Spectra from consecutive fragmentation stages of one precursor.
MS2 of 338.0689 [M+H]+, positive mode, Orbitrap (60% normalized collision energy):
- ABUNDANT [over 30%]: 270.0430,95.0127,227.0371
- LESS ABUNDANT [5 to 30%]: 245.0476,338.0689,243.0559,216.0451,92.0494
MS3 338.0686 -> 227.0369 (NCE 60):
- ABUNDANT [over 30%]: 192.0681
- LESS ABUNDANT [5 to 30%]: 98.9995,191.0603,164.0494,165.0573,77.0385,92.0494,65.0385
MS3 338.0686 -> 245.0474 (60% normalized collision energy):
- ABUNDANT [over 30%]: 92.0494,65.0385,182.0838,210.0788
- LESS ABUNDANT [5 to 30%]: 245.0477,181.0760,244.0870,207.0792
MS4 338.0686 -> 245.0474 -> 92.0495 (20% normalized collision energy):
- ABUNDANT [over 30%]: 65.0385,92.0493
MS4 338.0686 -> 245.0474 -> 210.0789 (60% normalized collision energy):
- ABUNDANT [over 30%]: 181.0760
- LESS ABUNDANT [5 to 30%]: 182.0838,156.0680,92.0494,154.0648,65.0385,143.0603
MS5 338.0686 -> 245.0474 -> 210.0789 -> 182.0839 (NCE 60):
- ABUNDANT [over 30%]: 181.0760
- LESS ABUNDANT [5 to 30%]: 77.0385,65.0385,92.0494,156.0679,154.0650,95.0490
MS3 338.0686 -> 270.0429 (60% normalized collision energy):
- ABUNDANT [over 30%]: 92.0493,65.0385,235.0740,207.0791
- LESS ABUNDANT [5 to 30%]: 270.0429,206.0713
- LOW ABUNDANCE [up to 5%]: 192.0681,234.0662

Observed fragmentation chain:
C18H13ClN3O2+ -(C5H5NO2)-> C13H8ClN2+
C18H13ClN3O2+ -(C4H4O)-> C14H9ClN3O+
- Determine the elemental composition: C18H12ClN3O2
- Elucidated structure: c1(NC(=O)c2ccco2)ccc(Cl)c(-c2nc3ccccc3[nH]2)c1
